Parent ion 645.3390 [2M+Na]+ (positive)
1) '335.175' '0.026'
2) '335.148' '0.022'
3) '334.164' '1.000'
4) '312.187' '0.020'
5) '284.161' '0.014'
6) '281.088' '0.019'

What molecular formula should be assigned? C17H21N5O. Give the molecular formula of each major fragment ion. 334.164 C17H21N5NaO+. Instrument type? Bruker timsTOF Pro 2. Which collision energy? 20 eV. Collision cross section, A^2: 244.6.
